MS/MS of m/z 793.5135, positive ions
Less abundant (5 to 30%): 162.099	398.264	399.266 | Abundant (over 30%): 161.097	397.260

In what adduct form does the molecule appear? [2M+H]+
Neutral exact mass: 396.2525
Assigned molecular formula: C23H32N4O2
Can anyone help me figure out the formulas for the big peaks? 397.260 C23H33N4O2+, 161.097 C11H13O+
Structure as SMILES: Cc1nn(C)c(C)c1C1C(CNCc2ccc3c(c2)CC(C)(C)O3)CC(=O)N1C
MS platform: Bruker timsTOF Pro 2
CE: 20 eV
Collision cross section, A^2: 290.9
